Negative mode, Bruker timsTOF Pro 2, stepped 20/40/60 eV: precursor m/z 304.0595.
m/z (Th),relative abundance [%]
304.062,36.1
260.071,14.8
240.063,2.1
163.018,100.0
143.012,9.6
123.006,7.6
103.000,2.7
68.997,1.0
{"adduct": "[M-H]-", "formula": "C13H11F4NO3", "smiles": "O=C(O)C1CCN(C(=O)c2ccc(F)cc2C(F)(F)F)C1"}
